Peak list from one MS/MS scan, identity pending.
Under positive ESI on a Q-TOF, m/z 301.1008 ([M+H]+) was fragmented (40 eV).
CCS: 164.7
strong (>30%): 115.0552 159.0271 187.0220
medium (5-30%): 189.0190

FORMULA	C16H16N2O2S
SMILES	NC(=O)C1CCN(C(=O)c2sccc2-c2ccccc2)C1
NAME	1-(3-phenylthiophene-2-carbonyl)pyrrolidine-3-carboxamide
